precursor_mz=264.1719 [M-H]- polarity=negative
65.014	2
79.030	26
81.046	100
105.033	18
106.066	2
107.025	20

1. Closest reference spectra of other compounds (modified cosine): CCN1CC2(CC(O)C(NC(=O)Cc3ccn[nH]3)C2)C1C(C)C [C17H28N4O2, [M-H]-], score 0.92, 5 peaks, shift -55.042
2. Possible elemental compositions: C14H23N3O2 (+0.6 ppm), C7H23N9S (-2.0 ppm), C12H22F3N3 (+9.8 ppm); 8 CHNOPSFCl formulas within 10 ppm
3. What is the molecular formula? C14H23N3O2
4. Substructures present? amide, alcohol, pyrazole
5. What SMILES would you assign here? CC(CO)(NC(=O)Cc1ccn[nH]1)C1CCCCC1
6. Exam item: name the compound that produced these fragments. N-(2-cyclohexyl-1-hydroxypropan-2-yl)-2-(1H-pyrazol-5-yl)acetamide
7. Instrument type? Bruker timsTOF Pro 2
8. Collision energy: 60 eV
9. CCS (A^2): 164.7
